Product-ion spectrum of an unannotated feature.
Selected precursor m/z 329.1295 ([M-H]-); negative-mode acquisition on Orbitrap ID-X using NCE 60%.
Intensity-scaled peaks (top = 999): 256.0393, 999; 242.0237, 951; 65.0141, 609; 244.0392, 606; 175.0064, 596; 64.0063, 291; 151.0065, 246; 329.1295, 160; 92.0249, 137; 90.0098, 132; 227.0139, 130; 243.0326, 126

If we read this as [M-H]-, the neutral should be 329.1295 + 1.0073 = 330.1368 Da.
Considering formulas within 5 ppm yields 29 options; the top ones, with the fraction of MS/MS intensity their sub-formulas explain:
C11H16F2N8O2 +1.1 ppm, 85%
C13H22N4O4S +1.8 ppm, 100%
C16H19ClN6 +2.4 ppm, 100%
Fragment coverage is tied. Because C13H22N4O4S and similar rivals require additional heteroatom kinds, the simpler C16H19ClN6 is chosen (+2.4 ppm; RDBE 10).
Going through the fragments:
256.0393 C12H7ClN5-, loss of C4H11N
244.0392 C11H7ClN5-, loss of C5H11N
243.0326 C11H6ClN5-, loss of C5H12N
242.0237 C11H5ClN5-, loss of C5H13N
227.0139 C11H4ClN4-, loss of C5H14N2
Structural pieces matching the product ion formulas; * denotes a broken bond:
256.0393 *CNc1ncnc2c1cnn2-c1ccc(Cl)cc1
244.0392 *Nc1ncnc2c1cnn2-c1ccc(Cl)cc1
243.0326 *Nc1ncnc2c1cnn2-c1ccc(Cl)cc1
242.0237 *Nc1ncnc2c1cnn2-c1ccc(Cl)cc1
Confirmed: CN(C)CCCNc1ncnc2c1cnn2-c1ccc(Cl)cc1 (C16H19ClN6).
